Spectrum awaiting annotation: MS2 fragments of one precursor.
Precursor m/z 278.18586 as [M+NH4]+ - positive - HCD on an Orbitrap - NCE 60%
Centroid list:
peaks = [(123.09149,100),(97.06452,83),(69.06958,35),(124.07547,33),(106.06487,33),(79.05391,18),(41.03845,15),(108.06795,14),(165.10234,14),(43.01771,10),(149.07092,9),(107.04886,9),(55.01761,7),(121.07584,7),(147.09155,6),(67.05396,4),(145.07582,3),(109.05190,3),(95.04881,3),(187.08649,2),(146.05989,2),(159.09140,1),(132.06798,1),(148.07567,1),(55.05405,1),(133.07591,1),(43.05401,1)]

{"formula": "C15H20N2O2", "groups": "amide, benzene ring", "smiles": "CC(=O)Nc1cccc(NC(=O)C2CC2(C)C)c1C"}
